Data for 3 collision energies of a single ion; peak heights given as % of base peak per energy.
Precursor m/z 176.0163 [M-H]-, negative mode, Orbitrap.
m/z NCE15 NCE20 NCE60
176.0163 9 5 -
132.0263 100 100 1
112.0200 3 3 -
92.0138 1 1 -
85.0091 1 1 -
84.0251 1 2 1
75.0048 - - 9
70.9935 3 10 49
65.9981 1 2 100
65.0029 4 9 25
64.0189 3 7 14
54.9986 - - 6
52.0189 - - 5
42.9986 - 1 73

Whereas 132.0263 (C5H4F2NO-) is the most intense fragment under gentle conditions, 65.9981 (C3NO-) prevails under harsh ones.
FRAGMENTS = 132.0263 C5H4F2NO-, 65.9981 C3NO-, 65.0029 C4HO-, 64.0189 C4H2N-
FORMULA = C6H5F2NO3
SMILES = c1(C(=O)O)c(C)noc1C(F)F
